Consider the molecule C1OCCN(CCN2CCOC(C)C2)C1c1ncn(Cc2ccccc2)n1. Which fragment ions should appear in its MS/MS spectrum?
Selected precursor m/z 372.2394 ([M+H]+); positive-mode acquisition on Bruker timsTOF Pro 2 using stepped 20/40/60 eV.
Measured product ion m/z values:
84.0819 3
91.0551 16
98.0971 3
128.1078 100
271.1562 45
372.2397 92
